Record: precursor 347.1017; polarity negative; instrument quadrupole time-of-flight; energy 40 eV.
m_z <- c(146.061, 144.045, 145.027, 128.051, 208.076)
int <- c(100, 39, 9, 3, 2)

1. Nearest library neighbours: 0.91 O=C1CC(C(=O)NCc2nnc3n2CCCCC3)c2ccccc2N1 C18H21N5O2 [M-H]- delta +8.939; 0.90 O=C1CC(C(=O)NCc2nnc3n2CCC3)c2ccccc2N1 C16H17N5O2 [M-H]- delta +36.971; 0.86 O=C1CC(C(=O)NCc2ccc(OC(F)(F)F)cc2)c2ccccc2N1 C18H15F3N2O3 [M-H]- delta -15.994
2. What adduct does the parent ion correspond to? [M-H]-
3. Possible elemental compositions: C18H15F3N2O2 (+1.2 ppm), C12H20N4O6S (-4.0 ppm), C15H22ClFN2O2S (+4.4 ppm), C17H17FN2O5 (-9.1 ppm), C11H25ClN2O6S (-9.2 ppm); 99 CHNOPSFCl formulas within 10 ppm
4. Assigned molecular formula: C18H15F3N2O2
5. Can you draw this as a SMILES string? C1C(=O)Nc2ccccc2C1C(=O)NCc1ccc(C(F)(F)F)cc1
